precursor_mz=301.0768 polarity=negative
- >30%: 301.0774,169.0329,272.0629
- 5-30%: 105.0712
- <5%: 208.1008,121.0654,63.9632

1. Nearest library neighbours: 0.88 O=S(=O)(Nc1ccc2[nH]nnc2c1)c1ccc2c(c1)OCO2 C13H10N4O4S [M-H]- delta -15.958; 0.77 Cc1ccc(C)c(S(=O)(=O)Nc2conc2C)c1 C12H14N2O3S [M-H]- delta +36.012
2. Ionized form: [M-H]-
3. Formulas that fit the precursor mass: C14H14N4O2S (+1.1 ppm), C9H18O11 (-2.8 ppm), C12H21Cl2FO3 (-3.6 ppm), C16H15ClN2O2 (+6.2 ppm), C11H20F2O3S2 (+6.2 ppm); 51 CHNOPSFCl formulas within 10 ppm
4. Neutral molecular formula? C14H14N4O2S
5. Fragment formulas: 169.0329 C8H9O2S-, 105.0712 C8H9-
6. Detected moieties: aniline nitrogen, sulfonamide, benzene ring
7. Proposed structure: CCc1ccc(S(=O)(=O)Nc2ccc3[nH]nnc3c2)cc1
8. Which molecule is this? N-(1H-1,2,3-benzotriazol-5-yl)-4-ethylbenzene-1-sulfonamide
9. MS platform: Bruker timsTOF Pro 2
10. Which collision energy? stepped 20/40/60 eV
11. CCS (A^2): 171.4
